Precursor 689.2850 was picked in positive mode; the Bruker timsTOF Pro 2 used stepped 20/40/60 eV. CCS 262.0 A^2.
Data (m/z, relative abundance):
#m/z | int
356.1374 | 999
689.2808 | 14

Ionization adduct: [2M+Na]+
Which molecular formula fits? C20H19N3O2
What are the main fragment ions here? 356.1374 C20H19N3NaO2+
